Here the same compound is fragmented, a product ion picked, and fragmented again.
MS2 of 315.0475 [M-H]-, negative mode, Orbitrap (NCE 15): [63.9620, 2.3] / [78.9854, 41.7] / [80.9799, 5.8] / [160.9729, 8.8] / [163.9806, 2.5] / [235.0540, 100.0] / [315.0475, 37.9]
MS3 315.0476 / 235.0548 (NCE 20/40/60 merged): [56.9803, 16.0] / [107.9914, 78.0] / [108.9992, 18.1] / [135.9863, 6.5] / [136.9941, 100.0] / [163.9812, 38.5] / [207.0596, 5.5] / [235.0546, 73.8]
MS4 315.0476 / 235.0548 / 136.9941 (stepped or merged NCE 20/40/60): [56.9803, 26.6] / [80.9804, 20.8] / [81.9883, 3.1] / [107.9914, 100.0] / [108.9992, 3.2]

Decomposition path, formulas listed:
C12H15N2O4S2-, minus CH4O2S gives C11H11N2O2S-, minus C5H8NO gives C6H3NOS-
What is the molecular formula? C12H16N2O4S2. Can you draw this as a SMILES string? CS(=O)(=O)c1cc(C(=O)NCC(=O)N2CCCC2)cs1. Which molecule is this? 5-methanesulfonyl-N-[2-oxo-2-(pyrrolidin-1-yl)ethyl]thiophene-3-carboxamide.
